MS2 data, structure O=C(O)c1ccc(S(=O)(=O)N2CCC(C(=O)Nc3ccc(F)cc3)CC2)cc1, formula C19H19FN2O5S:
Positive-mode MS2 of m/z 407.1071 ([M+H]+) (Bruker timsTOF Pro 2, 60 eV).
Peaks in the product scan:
121.029:999[C7H5O2+] 149.035:185 65.039:151[C5H5+] 82.065:139[C5H8N+] 93.034:108[C6H5O+] 184.991:94 103.018:32[C7H3O+] 112.056:24[C6H7FN+] 111.048:21 75.023:20[C6H3+]
CCS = 193.8
